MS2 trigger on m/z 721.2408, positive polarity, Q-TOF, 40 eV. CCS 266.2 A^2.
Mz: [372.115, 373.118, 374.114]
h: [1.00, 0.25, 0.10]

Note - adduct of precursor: [2M+Na]+
Which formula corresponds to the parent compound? C20H19N3OS
For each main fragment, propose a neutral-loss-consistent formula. 372.115 C20H19N3NaOS+
